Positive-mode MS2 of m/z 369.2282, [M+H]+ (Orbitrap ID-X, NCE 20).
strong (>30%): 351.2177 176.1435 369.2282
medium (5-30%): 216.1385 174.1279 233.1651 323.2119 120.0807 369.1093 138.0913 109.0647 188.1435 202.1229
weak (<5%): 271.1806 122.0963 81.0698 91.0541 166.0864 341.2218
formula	C21H28N4O2
smiles	C1CN(C(=O)Cn2cc(CC3(O)CCC3)nn2)CCC1Cc1ccccc1
